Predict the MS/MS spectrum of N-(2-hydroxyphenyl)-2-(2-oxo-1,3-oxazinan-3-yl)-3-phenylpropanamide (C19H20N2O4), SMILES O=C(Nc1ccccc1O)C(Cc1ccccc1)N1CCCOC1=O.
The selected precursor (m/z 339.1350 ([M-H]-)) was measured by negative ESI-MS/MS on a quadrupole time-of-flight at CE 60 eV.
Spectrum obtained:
STRONG: m/z 108.0458 [C6H6NO-]; 134.0253 [C7H4NO2-]
MEDIUM: m/z 101.0396 [C8H5-]; 107.0375 [C6H5NO-]; 118.0298 [C7H4NO-]; 140.0505 [C10H6N-]; 220.0761 [C15H10NO-]
WEAK: m/z 90.0341 [C6H4N-]; 116.0507 [C8H6N-]; 192.0811 [C14H10N-]
